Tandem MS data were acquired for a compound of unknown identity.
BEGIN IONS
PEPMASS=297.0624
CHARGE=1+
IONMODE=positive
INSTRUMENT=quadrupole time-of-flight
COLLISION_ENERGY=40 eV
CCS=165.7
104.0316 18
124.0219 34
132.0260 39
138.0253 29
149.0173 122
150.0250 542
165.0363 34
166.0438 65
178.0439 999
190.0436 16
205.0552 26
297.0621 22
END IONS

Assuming [M+H]+, what neutral mass results? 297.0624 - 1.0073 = 296.0551 Da.
There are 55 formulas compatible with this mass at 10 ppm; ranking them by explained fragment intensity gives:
C12H10F2N4OS +2.7 ppm, 100%
C10H12F3N2O3P +4.6 ppm, 100%
C8H10F2N4O6 -5.8 ppm, 100%
C9H8F4N4O3 +6.3 ppm, 100%
Spectrum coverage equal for C12H10F2N4OS and C8H10F2N4O6. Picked C12H10F2N4OS, +2.7 ppm, RDBE 9.
Fragments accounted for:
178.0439 C8H8N3S+, loss of C4H3F2NO
166.0438 C7H8N3S+, loss of C5H3F2NO
150.0250 C7H6N2S+, loss of C5H5F2N2O
149.0173 C7H5N2S+, loss of C5H6F2N2O
132.0260 C5H4F2NO+, loss of C7H7N3S
Fragmentation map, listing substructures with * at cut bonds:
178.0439 *CNc1ncnc2scc(C)c12
166.0438 *Nc1ncnc2scc(C)c12
150.0250 *c1ncnc2scc(C)c12
149.0173 *c1ncnc2scc(C)c12
These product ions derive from Cc1csc2ncnc(NCc3cc(C(F)F)on3)c12, molecular formula C12H10F2N4OS.
